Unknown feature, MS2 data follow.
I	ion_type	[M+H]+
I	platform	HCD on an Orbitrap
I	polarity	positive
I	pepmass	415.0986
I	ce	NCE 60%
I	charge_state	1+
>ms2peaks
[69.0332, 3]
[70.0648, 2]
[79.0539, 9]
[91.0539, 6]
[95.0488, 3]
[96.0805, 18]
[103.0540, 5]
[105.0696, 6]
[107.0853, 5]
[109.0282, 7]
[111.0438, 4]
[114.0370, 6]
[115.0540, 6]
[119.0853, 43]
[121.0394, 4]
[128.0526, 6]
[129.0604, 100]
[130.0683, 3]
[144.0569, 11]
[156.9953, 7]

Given [M+H]+, one obtains M = 415.0986 - 1.0073 = 414.0913 Da.
Considering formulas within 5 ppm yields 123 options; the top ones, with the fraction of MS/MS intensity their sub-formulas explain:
C19H19N4O3PS -0.5 ppm, 100%
C18H15FN6O3S +0.7 ppm, 100%
C17H22N2O6S2 -1.5 ppm, 100%
Equal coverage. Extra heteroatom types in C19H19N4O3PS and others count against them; C17H22N2O6S2 stands (-1.5 ppm, RDBE 8).
Key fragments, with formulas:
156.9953 C6H5O3S+, loss of C11H18N2O3S
144.0569 C10H8O+, loss of C7H15N2O5S2
129.0604 C6H11NS+, loss of C11H12NO6S
119.0853 C9H11+, loss of C8H12N2O6S2
105.0696 C8H9+, loss of C9H14N2O6S2
91.0539 C7H7+, loss of C10H16N2O6S2
79.0539 C6H7+, loss of C11H16N2O6S2
Give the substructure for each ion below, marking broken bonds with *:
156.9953 *Oc1ccc(S(*)(=O)=O)cc1
144.0569 *CC#CCOc1ccc(*)cc1
129.0604 *C1N(*)CCSC1(C)C
79.0539 *c1ccc(*)cc1
Solution: Apratastat (C17H22N2O6S2), SMILES CC1(C)SCCN(S(=O)(=O)c2ccc(OCC#CCO)cc2)C1C(=O)NO.
